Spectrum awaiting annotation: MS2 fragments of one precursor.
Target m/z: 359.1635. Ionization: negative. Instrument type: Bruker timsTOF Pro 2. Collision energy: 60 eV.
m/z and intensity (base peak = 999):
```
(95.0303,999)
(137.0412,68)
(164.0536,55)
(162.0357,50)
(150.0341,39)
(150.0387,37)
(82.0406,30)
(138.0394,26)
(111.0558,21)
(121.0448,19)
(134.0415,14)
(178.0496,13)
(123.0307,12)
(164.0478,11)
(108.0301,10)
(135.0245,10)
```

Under [M-H]-, neutral M equals 359.1635 + 1.0073 = 360.1708 Da.
Formula: C17H21FN6O2, -0.6 ppm, RDBE 10 (one of 65 candidates at 10 ppm).
Annotated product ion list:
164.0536 C9H7FNO-, loss of C8H13N5O
162.0357 C9H5FNO-, loss of C8H15N5O
137.0412 C8H6FO-, loss of C9H14N6O
95.0303 C6H4F-, loss of C11H16N6O2
Final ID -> CC(NC(=O)N1CCN(C(=O)c2ccc(F)cc2)CC1)c1ncnn1C | C17H21FN6O2
